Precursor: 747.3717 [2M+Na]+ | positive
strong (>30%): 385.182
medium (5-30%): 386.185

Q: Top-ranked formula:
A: C19H24F2N4O
Q: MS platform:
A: Bruker timsTOF Pro 2
Q: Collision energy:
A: stepped 20/40/60 eV
Q: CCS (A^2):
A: 265.2
